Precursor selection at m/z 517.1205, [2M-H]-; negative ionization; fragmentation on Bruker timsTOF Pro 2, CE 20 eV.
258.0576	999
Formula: C14H10FNO3
Fragments: 258.0576 C14H9FNO3-
